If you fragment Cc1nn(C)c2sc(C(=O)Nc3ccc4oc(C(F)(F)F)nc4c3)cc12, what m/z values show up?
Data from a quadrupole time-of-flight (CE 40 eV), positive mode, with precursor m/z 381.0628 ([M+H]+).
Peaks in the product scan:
major (over 30%)	112.022 135.014 136.022 [C7H6NS+] 151.033 [C7H7N2S+] 153.048 [C7H9N2S+] 179.028 201.028 [C8H4F3N2O+] 381.064 [C16H12F3N4O2S+]
moderate (5 to 30%)	110.007 118.053 119.061 [C7H7N2+] 120.069 124.022 126.038 162.001 [C8H4NOS+] 163.009 165.012 [C7H5N2OS+] 229.023 352.037 364.038 [C16H9F3N3O2S+]
CCS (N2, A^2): 193.4
